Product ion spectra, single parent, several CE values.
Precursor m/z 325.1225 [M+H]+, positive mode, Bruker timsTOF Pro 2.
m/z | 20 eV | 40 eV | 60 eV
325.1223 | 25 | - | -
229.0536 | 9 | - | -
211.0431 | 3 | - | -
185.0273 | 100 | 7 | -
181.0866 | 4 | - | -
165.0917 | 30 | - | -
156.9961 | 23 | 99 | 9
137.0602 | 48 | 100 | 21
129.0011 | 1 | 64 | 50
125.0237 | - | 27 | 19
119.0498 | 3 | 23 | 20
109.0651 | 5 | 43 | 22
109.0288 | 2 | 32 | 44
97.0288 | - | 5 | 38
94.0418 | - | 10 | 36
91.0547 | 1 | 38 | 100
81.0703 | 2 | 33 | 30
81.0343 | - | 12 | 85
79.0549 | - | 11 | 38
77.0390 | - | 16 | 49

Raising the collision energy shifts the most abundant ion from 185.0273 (C8H9O3S+) to 91.0547 (C7H7+).
{"fragments": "185.0273 C8H9O3S+; 165.0917 C10H13O2+; 137.0602 C8H9O2+; 119.0498 C8H7O+; 109.0651 C7H9O+; 91.0547 C7H7+; 77.0390 C6H5+", "formula": "C15H20N2O4S", "smiles": "CCOc1ccc(OCC)c(S(=O)(=O)n2nc(C)cc2C)c1"}
